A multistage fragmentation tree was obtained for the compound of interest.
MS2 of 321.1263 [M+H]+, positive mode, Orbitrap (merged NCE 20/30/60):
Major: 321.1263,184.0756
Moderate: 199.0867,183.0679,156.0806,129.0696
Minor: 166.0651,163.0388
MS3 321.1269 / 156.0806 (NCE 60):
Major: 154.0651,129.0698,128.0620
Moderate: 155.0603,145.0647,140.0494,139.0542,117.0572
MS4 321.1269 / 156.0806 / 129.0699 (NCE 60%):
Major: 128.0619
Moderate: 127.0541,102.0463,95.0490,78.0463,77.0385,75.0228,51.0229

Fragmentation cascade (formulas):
C16H21N2O3S+, minus C5H11NO3S gives C11H10N+, minus CHN gives C10H9+
Formula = C16H20N2O3S
Smiles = CCCS(=O)(=O)N(C)Cc1cccnc1Oc1ccccc1
Name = N-METHYL-N-[(2-PHENOXYPYRIDIN-3-YL)METHYL]PROPANE-1-SULFONAMIDE
